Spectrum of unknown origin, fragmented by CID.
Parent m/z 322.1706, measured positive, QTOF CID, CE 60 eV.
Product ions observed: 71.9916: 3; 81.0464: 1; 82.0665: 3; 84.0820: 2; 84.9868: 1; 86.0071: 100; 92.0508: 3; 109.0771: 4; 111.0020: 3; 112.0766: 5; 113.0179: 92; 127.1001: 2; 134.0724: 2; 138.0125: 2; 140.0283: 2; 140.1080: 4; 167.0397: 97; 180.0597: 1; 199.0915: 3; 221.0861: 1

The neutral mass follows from [M+H]+ as 322.1706 - 1.0073 = 321.1633 Da.
26 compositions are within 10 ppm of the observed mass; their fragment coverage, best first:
C15H23N5OS +3.1 ppm, 100%
C12H24FN5O2S -0.5 ppm, 99%
C13H28N3O2PS -2.1 ppm, 99%
C14H28ClN3OS -2.6 ppm, 97%
C13H25FN3O3P +4.9 ppm, 69%
Equal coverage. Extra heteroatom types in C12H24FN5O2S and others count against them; C15H23N5OS stands (+3.1 ppm, RDBE 7).
Diagnostic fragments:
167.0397 C6H7N4S+, loss of C9H17NO
140.1080 C8H14NO+, loss of C7H10N4S
112.0766 C6H10NO+, loss of C9H14N4S
109.0771 C6H9N2+, loss of C9H15N3OS
82.0665 C5H8N+, loss of C10H16N4OS
So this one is 2-methyl-4-(1-{6-methylimidazo[2,1-b][1,3,4]thiadiazol-2-yl}piperidin-4-yl)morpholine, C15H23N5OS, with SMILES Cc1cn2nc(N3CCC(N4CCOC(C)C4)CC3)sc2n1.
